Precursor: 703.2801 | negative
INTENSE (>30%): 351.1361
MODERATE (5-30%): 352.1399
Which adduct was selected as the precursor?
[2M-H]-
What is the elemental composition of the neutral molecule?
C17H21FN2O5
Equivalents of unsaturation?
8
Instrument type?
Bruker timsTOF Pro 2
Collision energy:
20 eV
Collision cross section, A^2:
251.7
